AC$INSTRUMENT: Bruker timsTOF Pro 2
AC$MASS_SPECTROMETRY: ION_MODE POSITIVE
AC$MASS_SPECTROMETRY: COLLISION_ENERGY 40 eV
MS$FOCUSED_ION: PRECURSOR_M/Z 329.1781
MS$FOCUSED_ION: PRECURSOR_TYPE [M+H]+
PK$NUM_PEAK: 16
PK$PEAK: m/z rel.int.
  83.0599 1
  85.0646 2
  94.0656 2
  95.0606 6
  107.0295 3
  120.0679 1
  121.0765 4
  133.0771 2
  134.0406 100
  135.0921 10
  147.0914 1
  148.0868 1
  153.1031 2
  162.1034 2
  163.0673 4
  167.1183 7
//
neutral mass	328.1699
precursor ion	C18H22FN4O+
formula	C18H21FN4O
rdbe	10
groups	methoxy, tertiary amine, nitrile, benzene ring, pyrrolidine, pyrazole, aryl fluoride
smiles	COCC1CN(Cc2ccc(F)c(C#N)c2)CC1c1cnn(C)c1
name	2-fluoro-5-{[(3S,4R)-3-(methoxymethyl)-4-(1-methyl-1H-pyrazol-4-yl)pyrrolidin-1-yl]methyl}benzonitrile
